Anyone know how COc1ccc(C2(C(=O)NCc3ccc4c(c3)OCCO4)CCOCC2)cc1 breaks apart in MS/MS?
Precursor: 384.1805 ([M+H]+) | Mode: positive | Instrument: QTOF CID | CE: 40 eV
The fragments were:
77.040: 20 = C6H5+; 121.066: 63 = C8H9O+; 123.045: 34 = C7H7O2+; 133.065: 27 = C9H9O+; 147.081: 29 = C10H11O+; 149.061: 999 = C9H9O2+; 161.097: 32 = C11H13O+; 163.076: 22 = C10H11O2+; 191.108: 61 = C12H15O2+
Collision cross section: 190.8
